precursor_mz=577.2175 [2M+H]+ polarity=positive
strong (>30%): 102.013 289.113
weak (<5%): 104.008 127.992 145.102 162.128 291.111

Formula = C14H16N4OS
Smiles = O=C(NCC1CCCc2ccccc21)Nc1nncs1
Name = 1-[(1,2,3,4-tetrahydronaphthalen-1-yl)methyl]-3-(1,3,4-thiadiazol-2-yl)urea
Instrument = Bruker timsTOF Pro 2
Collision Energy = 40 eV
Ccs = 228.8
